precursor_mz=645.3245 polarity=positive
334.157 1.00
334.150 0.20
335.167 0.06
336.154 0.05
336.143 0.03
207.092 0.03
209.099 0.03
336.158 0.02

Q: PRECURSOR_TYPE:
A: [2M+Na]+
Q: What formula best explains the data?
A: C15H25N3O2S
Q: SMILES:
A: CC(C)(C)c1csc(CCNC(=O)NCC2CCOC2)n1
Q: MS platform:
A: Bruker timsTOF Pro 2
Q: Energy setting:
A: 40 eV
Q: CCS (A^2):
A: 263.4
